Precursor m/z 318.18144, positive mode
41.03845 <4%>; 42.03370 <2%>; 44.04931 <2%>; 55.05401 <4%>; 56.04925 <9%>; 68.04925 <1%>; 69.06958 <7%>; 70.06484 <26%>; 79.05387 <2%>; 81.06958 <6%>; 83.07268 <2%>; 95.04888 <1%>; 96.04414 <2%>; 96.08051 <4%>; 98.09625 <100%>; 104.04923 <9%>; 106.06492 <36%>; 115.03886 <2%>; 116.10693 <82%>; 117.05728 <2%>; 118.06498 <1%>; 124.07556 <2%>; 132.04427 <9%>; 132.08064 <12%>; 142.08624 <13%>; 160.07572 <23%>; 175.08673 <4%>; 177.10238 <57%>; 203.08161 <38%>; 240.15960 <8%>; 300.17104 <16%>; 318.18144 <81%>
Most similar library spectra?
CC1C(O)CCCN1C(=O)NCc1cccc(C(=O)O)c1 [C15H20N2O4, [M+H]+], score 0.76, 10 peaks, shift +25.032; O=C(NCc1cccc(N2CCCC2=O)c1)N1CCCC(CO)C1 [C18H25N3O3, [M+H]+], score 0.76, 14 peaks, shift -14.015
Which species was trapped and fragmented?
[M+H]+
Formula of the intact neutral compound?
C17H23N3O3
Detected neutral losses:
H2O (water) to 300.17104
Fingerprint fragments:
70.06484 = pyrrolinium (proline/pyrrolidine immonium)
Detected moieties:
lactam; alcohol; urea; benzene ring; piperidine
Assigned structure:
C1(NC(=O)N2CCCC(C)(O)C2)CCN(c2ccccc2)C1=O
Instrument:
Orbitrap ID-X
CE:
NCE 15/20/30/60 merged
